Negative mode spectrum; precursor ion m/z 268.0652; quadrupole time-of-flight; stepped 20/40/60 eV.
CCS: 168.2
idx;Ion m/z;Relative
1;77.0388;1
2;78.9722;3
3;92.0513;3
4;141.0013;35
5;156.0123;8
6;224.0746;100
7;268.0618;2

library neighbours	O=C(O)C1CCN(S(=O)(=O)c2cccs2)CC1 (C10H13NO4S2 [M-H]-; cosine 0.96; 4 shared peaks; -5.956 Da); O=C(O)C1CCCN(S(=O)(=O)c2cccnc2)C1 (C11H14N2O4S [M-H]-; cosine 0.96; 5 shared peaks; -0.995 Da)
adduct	[M-H]-
candidate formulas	C12H15NO4S (+1.1 ppm), C15H12ClN3 (+1.9 ppm), C10H17F2NOS2 (+1.9 ppm), C8H14F2N3O3P (-6.0 ppm), C10H12FN5OS (-8.1 ppm); 23 CHNOPSFCl formulas within 10 ppm
formula	C12H15NO4S
fragments	224.0746 C11H14NO2S-; 156.0123 C6H6NO2S-; 141.0013 C6H5O2S-
smiles	O=C(O)C1CCCN(S(=O)(=O)c2ccccc2)C1
